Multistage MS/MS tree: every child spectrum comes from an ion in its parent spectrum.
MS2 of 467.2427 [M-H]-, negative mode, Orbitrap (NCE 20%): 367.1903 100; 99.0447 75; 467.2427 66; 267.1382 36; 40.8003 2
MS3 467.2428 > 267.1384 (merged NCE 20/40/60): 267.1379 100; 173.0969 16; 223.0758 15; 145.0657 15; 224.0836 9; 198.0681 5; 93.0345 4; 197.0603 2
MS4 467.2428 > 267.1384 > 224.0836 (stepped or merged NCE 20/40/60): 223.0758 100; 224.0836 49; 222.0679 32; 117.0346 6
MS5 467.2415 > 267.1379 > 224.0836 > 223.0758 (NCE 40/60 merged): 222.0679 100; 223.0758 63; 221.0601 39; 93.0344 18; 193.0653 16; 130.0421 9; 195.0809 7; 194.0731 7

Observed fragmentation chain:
C28H35O6- -(C10H16O4)-> C18H19O2- -(C3H7)-> C15H12O2- -(H)-> C15H11O2-
{"formula": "C28H36O6", "class": "Diphenylmethanes", "smiles": "CCC(C)(Oc1ccc(C2(c3ccc(OC(C)(CC)C(=O)O)cc3)CCCCC2)cc1)C(=O)O", "name": "clinofibrate"}
